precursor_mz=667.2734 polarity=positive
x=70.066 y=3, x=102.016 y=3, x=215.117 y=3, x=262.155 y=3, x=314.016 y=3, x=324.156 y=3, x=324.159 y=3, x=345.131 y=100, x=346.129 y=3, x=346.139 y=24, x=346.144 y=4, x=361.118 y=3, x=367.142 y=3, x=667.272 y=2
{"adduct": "[2M+Na]+", "formula": "C18H18N4O2", "smiles": "c1ccc(C(=O)NCCC)cc1C(=O)Nc1cccc2cn[nH]c12", "instrument": "Bruker timsTOF Pro 2", "collision_energy": "stepped 20/40/60 eV", "ccs": "207.8"}
